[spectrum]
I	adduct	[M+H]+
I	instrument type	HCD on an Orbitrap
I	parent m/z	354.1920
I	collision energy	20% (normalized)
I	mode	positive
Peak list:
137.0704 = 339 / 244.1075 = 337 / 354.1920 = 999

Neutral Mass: 353.1852
Formula: C19H23N5O2
Fragments: 244.1075 C13H14N3O2+; 137.0704 C7H9N2O+
Rdbe: 11
Smiles: C1CN(C(=O)c2cc(C)nn2CC)CCC1n1c(=O)[nH]c2ccccc21
